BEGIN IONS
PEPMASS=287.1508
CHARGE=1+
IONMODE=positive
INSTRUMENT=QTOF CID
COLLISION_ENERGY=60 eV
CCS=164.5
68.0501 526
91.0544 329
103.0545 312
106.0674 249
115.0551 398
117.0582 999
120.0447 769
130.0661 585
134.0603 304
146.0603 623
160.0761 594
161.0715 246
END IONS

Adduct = [M+H]+
Neutral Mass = 286.1430
Candidate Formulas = C15H18N4O2 (+1.9 ppm), C11H23FO7 (+2.6 ppm), C10H18F4N4O (+6.5 ppm), C7H23ClN8S (-6.9 ppm), C9H23ClN4O4 (+9.6 ppm); 23 CHNOPSFCl formulas within 10 ppm
Formula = C15H18N4O2
Fragments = 160.0761 C10H10NO+; 146.0603 C9H8NO+; 130.0661 C9H8N+; 120.0447 C7H6NO+; 117.0582 C8H7N+
Smiles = Cc1c(C(=O)N2CC(C)(C)Oc3ccccc32)nnn1C
